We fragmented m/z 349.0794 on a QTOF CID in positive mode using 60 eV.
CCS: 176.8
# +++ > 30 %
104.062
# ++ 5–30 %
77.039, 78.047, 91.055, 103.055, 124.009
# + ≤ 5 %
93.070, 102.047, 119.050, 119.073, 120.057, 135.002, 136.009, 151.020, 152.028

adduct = [M+H]+
formula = C15H16N4O2S2
smiles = CNS(=O)(=O)Cc1ccc(CNc2ncnc3ccsc23)cc1
